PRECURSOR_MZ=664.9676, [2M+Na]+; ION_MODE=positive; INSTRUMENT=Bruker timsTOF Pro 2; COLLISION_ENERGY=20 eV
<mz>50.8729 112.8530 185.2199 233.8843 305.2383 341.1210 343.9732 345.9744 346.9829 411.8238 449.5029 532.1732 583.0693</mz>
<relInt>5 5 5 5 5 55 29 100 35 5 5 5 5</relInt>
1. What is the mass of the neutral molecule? 320.9896
2. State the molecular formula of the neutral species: C11H12ClNO4S2
